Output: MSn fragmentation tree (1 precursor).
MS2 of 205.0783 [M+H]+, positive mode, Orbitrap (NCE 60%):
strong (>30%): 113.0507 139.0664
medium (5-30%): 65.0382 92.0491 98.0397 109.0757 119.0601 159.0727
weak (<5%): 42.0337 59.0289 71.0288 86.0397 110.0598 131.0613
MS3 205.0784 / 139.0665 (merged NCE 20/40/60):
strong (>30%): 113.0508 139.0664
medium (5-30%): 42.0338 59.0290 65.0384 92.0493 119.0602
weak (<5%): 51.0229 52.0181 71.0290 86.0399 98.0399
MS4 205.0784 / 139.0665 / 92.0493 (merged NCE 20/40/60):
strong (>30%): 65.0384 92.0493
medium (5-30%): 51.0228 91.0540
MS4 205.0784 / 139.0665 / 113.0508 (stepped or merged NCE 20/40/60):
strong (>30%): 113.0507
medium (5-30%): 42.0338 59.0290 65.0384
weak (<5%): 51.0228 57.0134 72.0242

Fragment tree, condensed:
C8H11F2N2O2+, minus CH3FO2 gives C7H8FN2+, minus CH2FN gives C6H6N+
C8H11F2N2O2+, minus CH3FO2 gives C7H8FN2+, minus C2H2 gives C5H6FN2+
formula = C8H10F2N2O2
name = 2-[3-(difluoromethyl)-5-methyl-1H-pyrazol-1-yl]propanoic acid
smiles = Cc1cc(C(F)F)nn1C(C)C(=O)O
